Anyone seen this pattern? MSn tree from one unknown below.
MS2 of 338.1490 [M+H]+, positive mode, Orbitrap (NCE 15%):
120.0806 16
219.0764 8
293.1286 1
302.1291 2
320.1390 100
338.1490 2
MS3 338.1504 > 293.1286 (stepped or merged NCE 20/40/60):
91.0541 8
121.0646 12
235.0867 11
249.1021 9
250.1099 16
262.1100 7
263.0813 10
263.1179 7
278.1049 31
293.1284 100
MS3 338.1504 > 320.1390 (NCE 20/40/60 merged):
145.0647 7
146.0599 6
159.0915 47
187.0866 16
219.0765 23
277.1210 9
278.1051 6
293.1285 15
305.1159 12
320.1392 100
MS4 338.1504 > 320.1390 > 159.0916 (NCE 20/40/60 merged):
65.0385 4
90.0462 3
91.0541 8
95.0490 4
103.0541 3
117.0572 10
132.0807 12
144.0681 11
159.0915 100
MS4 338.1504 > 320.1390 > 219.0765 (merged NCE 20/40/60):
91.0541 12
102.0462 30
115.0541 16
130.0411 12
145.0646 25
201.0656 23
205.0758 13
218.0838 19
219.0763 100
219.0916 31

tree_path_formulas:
C19H20N3O3+ -(CH3NO)-> C18H17N2O2+
C19H20N3O3+ -(H2O)-> C19H18N3O2+ -(C9H7NO2)-> C10H11N2+
{"formula": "C19H19N3O3", "smiles": "COc1cccc(-c2cc(C(=O)Nc3cc(CO)ccc3C)[nH]n2)c1"}
